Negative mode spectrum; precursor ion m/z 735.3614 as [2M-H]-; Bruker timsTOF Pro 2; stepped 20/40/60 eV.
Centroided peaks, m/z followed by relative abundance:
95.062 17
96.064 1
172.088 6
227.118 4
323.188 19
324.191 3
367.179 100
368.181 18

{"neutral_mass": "368.1848", "formula": "C20H24N4O3", "fragments": "367.179 C20H23N4O3-, 323.188 C19H23N4O-, 227.118 C14H15N2O-, 172.088 C10H10N3-, 95.062 C5H7N2-", "smiles": "Cc1cc(C)n(-c2ccc(C(=O)N3C(C(=O)O)CC4CCCCC43)cn2)n1", "name": "1-[6-(3,5-dimethyl-1H-pyrazol-1-yl)pyridine-3-carbonyl]-octahydro-1H-indole-2-carboxylic acid"}
